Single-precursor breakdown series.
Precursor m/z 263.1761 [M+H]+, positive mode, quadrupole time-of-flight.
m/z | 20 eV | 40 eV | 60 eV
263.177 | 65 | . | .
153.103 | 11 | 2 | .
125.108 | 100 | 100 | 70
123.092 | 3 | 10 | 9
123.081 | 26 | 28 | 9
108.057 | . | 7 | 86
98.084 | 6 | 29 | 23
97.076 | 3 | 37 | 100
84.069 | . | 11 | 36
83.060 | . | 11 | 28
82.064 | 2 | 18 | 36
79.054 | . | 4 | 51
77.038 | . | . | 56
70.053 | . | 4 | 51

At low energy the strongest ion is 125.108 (C7H13N2+), but at high energy 97.076 (C5H9N2+) outgrows it.
{"fragments": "153.103 C8H13N2O+, 125.108 C7H13N2+, 123.081 C8H11O+, 108.057 C7H8O+, 98.084 C5H10N2+, 97.076 C5H9N2+, 82.064 C5H8N+, 79.054 C6H7+", "formula": "C15H22N2O2", "smiles": "CCc1ccc(C2COCCN2CCCCC#N)o1"}
